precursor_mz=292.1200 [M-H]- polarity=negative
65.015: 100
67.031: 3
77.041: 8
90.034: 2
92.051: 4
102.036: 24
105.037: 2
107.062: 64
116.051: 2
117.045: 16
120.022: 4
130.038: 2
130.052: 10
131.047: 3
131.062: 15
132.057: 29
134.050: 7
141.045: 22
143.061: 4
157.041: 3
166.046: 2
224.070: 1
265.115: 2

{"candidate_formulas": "C16H15N5O (-1.3 ppm), C14H20N3O2P (-6.9 ppm), C8H16FN7O4 (+8.5 ppm); 23 CHNOPSFCl formulas within 10 ppm", "formula": "C16H15N5O", "smiles": "O=C(Nc1cnn(-c2ccccc2)c1)c1cc(C2CC2)[nH]n1", "instrument": "Bruker timsTOF Pro 2", "collision_energy": "60 eV", "ccs": "177.6"}
